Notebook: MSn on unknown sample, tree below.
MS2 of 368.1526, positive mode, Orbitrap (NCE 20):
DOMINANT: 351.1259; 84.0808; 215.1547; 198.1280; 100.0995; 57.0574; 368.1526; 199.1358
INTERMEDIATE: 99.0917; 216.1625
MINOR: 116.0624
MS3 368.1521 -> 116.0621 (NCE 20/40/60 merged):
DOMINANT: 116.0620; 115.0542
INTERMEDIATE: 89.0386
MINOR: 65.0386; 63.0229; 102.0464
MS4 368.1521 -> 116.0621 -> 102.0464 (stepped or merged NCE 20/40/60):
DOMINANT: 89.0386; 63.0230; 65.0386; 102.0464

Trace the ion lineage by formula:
C21H23ClN3O+ -(C12H15ClN3O)-> C9H8+ -(CH2)-> C8H6+
Q: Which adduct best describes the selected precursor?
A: [M+H]+
Q: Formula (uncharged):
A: C21H22ClN3O
Q: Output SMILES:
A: N#Cc1ccc(OC2c3ccccc3CC2N2CCCC(N)C2)c(Cl)c1
